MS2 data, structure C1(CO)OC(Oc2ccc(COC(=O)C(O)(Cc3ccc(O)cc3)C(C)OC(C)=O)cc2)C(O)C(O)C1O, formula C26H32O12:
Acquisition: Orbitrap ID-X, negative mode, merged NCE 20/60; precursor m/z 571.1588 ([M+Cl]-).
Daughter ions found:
peakList = [(59.014, 18), (163.076, 33), (267.086, 100)]
